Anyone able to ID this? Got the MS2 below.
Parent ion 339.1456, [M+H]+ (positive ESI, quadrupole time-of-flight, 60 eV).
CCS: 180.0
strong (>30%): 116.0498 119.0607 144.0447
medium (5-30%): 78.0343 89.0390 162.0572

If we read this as [M+H]+, the neutral should be 339.1456 - 1.0073 = 338.1383 Da.
Of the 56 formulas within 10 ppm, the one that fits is C18H18N4O3 (+1.3 ppm, RDBE 12).
Formulas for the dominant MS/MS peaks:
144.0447 C9H6NO+, loss of C9H13N3O2
119.0607 C7H7N2+, loss of C11H12N2O3
116.0498 C8H6N+, loss of C10H13N3O3
78.0343 C5H4N+, loss of C13H15N3O3
Verdict: COC1CC(c2ncc[nH]2)N(C(=O)c2cc(=O)c3ccccc3[nH]2)C1 (formula C18H18N4O3).
